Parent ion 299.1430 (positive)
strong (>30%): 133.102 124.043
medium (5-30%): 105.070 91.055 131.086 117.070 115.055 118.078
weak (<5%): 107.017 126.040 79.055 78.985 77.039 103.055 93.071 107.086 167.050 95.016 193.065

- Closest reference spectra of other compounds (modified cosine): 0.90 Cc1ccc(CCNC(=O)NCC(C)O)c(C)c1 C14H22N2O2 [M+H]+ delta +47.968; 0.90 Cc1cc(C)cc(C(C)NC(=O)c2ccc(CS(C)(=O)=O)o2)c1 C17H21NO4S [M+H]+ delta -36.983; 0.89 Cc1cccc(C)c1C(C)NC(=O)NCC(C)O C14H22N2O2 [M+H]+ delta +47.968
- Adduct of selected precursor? [M+H]+
- Possible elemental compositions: C14H22N2O3S (+2.0 ppm), C13H27ClO3S (-4.1 ppm), C15H15FN6 (+5.0 ppm), C15H23O4P (+7.8 ppm); 30 CHNOPSFCl formulas within 10 ppm
- So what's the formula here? C14H22N2O3S
- Marker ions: 91.055 = benzyl/tropylium, 77.039 = phenyl
- What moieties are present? sulfone; urea; benzene ring
- Elucidated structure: Cc1cccc(C(C)NC(=O)NCCS(C)(=O)=O)c1C
- Which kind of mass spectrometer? Bruker timsTOF Pro 2
- CE: 20/40/60 eV combined
- Collision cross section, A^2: 165.1
